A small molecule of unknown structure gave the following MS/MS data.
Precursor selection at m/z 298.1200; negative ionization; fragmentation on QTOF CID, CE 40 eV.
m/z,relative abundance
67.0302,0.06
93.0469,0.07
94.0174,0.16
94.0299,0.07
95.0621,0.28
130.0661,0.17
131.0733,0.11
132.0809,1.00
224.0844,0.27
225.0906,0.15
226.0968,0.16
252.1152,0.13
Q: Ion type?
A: [M-H]-
Q: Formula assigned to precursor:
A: C16H16N3O3-
Q: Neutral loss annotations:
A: CH2O2 (formic acid (or H2O + CO)) to 252.1152; C3H6O2 (C3H6O2 (methyl acetate or propionic acid)) to 224.0844
Q: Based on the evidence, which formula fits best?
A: C16H17N3O3
Q: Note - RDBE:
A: 10
Q: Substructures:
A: carboxylic acid, amide, benzene ring, pyrazole
Q: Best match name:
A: rac-(1R,2R)-2-[4-(1-ethyl-1H-pyrazole-4-amido)phenyl]cyclopropane-1-carboxylic acid
Q: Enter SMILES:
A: CCn1cc(C(=O)Nc2ccc(C3CC3C(=O)O)cc2)cn1
